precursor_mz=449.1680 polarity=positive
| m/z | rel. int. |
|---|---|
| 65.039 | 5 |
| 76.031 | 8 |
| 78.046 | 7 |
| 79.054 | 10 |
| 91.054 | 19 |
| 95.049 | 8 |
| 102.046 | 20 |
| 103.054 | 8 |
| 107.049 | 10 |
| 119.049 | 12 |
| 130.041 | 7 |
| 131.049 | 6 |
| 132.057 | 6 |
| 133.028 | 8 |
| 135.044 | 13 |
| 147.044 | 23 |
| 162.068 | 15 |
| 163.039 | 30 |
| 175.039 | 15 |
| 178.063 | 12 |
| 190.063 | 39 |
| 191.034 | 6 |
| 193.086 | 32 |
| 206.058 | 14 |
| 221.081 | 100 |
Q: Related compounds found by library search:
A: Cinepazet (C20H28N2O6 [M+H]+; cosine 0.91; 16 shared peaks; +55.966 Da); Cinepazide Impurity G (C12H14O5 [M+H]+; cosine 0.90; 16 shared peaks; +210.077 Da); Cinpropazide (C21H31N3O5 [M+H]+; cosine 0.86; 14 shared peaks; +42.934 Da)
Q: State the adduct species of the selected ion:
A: [M+H]+
Q: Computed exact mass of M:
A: 448.1610
Q: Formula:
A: C23H23F3N2O4
Q: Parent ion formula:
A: C23H24F3N2O4+
Q: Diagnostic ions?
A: 163.039 = caffeoyl acylium, 147.044 = coumaroyl acylium, 91.054 = benzyl/tropylium
Q: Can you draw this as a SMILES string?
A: COc1cc(C=CC(=O)NCCn2c(C(F)(F)F)cc3ccccc32)cc(OC)c1OC
Q: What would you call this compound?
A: TG6-10-1
Q: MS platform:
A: Orbitrap ID-X, MSn scans merged into one pseudo-MS2
Q: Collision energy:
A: stepped or merged NCE 15/20/40/60
